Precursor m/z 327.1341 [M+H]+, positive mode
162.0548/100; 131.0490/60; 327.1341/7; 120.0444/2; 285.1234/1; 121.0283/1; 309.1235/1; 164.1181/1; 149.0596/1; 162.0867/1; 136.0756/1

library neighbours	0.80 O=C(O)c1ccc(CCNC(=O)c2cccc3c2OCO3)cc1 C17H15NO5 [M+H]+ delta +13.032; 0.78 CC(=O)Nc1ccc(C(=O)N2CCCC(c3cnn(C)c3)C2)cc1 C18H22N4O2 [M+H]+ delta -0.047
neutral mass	326.1267
formula	C18H18N2O4
smiles	CC(=O)Nc1ccc(C(=O)NCCc2ccc(C(=O)O)cc2)cc1
instrument	Orbitrap ID-X
collision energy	20% (normalized)
